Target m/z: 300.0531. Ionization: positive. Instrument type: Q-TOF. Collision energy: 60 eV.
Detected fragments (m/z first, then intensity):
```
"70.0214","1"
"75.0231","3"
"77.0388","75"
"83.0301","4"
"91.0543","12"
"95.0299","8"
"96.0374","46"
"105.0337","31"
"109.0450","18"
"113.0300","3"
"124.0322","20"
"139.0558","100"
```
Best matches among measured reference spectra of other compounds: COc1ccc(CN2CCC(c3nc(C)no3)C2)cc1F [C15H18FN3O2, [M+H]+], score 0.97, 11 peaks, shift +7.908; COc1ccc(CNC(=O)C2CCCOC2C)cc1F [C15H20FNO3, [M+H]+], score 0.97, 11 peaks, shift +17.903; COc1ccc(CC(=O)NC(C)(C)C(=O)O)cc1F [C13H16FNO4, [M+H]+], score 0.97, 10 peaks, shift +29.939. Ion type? [M+H]+. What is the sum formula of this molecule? C13H14FNO2S2. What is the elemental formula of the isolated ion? C13H15FNO2S2+. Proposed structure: COc1ccc(CS(=O)Cc2csc(C)n2)cc1F.
